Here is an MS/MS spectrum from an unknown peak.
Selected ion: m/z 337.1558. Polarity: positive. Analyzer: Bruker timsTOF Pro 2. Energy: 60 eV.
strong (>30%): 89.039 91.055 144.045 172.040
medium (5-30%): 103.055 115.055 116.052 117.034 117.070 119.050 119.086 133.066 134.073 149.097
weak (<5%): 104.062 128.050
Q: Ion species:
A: [M+H]+
Q: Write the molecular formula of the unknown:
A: C20H20N2O3
Q: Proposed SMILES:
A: COc1cc(CCNC(=O)c2c[nH]c(=O)c3ccccc23)ccc1C
